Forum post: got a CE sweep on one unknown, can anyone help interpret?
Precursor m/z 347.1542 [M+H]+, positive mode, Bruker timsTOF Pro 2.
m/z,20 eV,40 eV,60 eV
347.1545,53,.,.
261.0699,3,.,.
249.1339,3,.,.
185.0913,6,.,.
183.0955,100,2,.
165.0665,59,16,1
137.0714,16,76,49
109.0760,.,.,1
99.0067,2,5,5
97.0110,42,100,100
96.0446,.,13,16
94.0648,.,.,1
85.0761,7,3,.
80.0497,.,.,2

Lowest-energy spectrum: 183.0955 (C9H15N2S+) on top. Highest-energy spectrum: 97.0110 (C5H5S+) on top.
Fragments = 183.0955 C9H15N2S+, 165.0665 C8H9N2O2+, 137.0714 C7H9N2O+, 97.0110 C5H5S+, 96.0446 C5H6NO+
Formula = C17H22N4O2S
Smiles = Cc1nc(C)c(CC(=O)N2CCN(Cc3cccs3)CC2)c(=O)[nH]1
